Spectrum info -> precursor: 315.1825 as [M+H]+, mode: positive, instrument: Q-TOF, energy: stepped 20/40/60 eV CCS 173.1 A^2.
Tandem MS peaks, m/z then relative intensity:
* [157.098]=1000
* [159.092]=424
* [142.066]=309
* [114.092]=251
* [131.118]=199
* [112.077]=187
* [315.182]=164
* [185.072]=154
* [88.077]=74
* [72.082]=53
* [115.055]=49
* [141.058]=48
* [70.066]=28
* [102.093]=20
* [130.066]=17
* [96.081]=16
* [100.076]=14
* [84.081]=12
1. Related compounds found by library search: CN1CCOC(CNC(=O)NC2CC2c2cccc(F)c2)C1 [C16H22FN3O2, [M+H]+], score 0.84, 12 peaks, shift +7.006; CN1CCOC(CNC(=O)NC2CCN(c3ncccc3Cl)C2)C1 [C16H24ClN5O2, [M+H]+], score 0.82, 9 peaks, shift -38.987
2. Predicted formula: C17H22N4O2
3. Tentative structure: C(=O)(NCc1ccc2ncccc2c1)NCC1CN(C)CCO1
